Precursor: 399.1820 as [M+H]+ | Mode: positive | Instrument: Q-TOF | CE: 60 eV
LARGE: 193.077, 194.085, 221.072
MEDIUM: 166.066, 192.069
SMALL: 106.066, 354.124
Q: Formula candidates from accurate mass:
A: C11H21F3N10O3 (-0.7 ppm), C24H22N4O2 (+1.1 ppm), C13H22N10O5 (-6.9 ppm); 104 CHNOPSFCl formulas within 10 ppm
Q: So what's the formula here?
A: C24H22N4O2
Q: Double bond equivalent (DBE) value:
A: 16
Q: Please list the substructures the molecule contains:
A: amide, benzene ring, imidazole
Q: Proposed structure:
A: CN(C)C(=O)Cc1ccc(NC(=O)c2ccc(-n3cnc4ccccc43)cc2)cc1
